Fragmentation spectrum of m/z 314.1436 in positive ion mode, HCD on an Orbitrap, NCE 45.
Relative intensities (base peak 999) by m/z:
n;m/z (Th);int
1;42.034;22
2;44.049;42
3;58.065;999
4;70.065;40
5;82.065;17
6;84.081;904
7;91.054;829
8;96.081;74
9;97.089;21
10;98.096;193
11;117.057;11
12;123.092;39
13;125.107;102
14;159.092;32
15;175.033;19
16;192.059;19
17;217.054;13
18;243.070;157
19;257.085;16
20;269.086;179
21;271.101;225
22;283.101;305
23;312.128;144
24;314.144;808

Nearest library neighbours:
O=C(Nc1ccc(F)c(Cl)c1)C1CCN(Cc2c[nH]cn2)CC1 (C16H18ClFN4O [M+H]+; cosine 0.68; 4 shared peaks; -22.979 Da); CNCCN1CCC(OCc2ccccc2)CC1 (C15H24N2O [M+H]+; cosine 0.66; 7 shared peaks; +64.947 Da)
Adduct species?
[M+H]+
Mass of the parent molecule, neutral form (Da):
313.1361
Formulas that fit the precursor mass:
C17H25Cl2N (-0.3 ppm), C16H19N5S (+0.7 ppm), C12H22ClF2N3O2 (-1.7 ppm), C15H23NO4S (+4.9 ppm); 15 CHNOPSFCl formulas within 5 ppm
From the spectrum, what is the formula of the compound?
C16H19N5S
Tentative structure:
CN1CCCC(c2nnc3sc(Cc4ccccc4)nn23)C1
